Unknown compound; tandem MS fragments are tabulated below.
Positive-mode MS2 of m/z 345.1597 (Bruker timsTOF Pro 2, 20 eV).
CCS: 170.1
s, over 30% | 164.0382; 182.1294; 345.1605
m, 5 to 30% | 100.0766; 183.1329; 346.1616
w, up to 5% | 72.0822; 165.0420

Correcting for [M+H]+, the parent compound comes out at 345.1597 - 1.0073 = 344.1524 Da.
Tolerance 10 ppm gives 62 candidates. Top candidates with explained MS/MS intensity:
C12H18F2N8O2 +1.0 ppm, 98%
C14H24N4O4S +1.7 ppm, 95%
C9H19F3N8O3 -2.3 ppm, 98%
Fragments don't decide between C14H24N4O4S and C12H18F2N8O2 here. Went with C14H24N4O4S (+1.7 ppm, RDBE 5).
Taking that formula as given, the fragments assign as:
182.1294 C9H16N3O+, loss of C5H9NO3S
164.0382 C5H10NO3S+, loss of C9H15N3O
100.0766 C5H10NO+, loss of C9H15N3O3S
72.0822 C4H10N+, loss of C10H15N3O4S
Substructure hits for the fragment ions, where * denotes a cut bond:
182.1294 *N1CCCC(Cc2noc(C)n2)C1
164.0382 *S(=O)(=O)C(C)C(=O)N(C)C
100.0766 *C(C)C(=O)N(C)C
The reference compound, Cc1nc(CC2CCCN(S(=O)(=O)C(C)C(=O)N(C)C)C2)no1, has the formula C14H24N4O4S.
Exact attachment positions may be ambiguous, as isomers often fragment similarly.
